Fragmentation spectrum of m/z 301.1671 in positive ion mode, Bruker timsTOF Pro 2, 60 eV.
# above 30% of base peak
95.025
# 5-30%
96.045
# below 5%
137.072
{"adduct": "[M+H]+", "neutral_mass": "300.1586", "formula": "C16H20N4O2", "groups": "amide; pyridine; pyrrolidine; pyrazole", "smiles": "CC(C)n1ccc(C(=O)N2CCC(Oc3cccnc3)C2)n1"}
